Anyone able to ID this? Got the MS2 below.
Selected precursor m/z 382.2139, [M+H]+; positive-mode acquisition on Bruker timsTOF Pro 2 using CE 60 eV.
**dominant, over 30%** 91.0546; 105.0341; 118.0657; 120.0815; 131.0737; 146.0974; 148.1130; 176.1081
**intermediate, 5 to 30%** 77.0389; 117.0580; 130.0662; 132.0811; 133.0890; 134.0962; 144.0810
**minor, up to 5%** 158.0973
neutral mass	381.2052
fragments	176.1081 C11H14NO+, 148.1130 C10H14N+, 146.0974 C10H12N+, 131.0737 C9H9N+, 120.0815 C8H10N+, 118.0657 C8H8N+, 105.0341 C7H5O+, 91.0546 C7H7+
formula	C22H27N3O3
rdbe	11
smiles	CN(Cc1ccccc1N1CCOCC1)C(=O)CCNC(=O)c1ccccc1
